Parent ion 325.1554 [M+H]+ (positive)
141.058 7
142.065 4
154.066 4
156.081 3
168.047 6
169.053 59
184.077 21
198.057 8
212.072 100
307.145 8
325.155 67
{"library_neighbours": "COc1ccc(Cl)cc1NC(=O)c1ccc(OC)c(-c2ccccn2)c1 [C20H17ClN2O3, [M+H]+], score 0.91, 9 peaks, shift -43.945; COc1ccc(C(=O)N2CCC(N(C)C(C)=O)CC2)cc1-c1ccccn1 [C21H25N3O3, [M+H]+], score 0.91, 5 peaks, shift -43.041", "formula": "C19H20N2O3", "fragments": "307.145 C19H19N2O2+, 212.072 C13H10NO2+, 198.057 C12H8NO2+, 184.077 C12H10NO+, 169.053 C11H7NO+, 168.047 C11H6NO+, 154.066 C11H8N+, 141.058 C10H7N+", "neutral_losses": "H2O (water) to 307.145", "rdbe": "11", "smiles": "COc1ccc(C(=O)N2CC(O)C3(CC3)C2)cc1-c1ccccn1", "instrument": "Bruker timsTOF Pro 2", "collision_energy": "20/40/60 eV combined", "ccs": "185.2"}
